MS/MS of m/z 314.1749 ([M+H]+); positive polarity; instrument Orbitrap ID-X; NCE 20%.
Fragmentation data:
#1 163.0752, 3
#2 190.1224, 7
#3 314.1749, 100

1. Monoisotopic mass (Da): 313.1678
2. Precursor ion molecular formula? C19H24NO3+
3. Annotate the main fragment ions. 190.1224 C12H16NO+
4. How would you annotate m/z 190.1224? C12H16NO+
5. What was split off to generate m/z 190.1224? C7H8O2
6. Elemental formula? C19H23NO3
7. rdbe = 9
8. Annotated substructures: alcohol; methoxy; tertiary amine; benzene ring
9. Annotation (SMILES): COc1cccc(OCC(O)CN2CCc3ccccc3C2)c1
